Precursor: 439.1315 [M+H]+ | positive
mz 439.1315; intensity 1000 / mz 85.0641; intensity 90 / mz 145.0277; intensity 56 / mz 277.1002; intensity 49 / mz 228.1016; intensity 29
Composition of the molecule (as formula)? C23H22N2O5S. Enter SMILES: COc1ccc(OC)c2sc(N(CC3CCCO3)C(=O)c3cc4ccccc4o3)nc12. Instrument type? Orbitrap ID-X. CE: NCE 20.
